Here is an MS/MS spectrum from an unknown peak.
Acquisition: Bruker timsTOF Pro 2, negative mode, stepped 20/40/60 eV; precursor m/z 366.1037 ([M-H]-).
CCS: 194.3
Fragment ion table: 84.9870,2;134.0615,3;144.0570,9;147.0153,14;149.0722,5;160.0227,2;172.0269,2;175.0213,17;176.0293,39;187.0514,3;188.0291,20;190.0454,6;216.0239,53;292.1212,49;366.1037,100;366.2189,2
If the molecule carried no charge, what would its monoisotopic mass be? 367.1103. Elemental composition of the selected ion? C18H16N5O2S-. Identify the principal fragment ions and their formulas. 216.0239 C10H6N3OS-; 188.0291 C9H6N3S-; 176.0293 C8H6N3S-; 147.0153 C8H5NS-; 144.0570 C8H6N3-. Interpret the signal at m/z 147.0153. C8H5NS-. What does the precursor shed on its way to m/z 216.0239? C8H10N2O. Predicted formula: C18H17N5O2S. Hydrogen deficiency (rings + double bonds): 13. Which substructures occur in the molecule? amide, thioether, benzene ring. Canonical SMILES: CC(=O)Nc1ccc(NC(=O)CSc2nnc(-c3ccccc3)[nH]2)cc1.
